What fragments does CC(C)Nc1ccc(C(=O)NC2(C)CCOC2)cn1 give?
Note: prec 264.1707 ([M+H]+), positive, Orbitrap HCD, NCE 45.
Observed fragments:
High (above 30% of base peak): 121.040 [C6H5N2O+], 138.066 [C6H8N3O+]
Mid (5-30%): 95.060 [C5H7N2+], 222.124 [C11H16N3O2+]
Low (below 5%): 85.065 [C5H9O+], 111.055, 139.050, 264.171 [C14H22N3O2+]
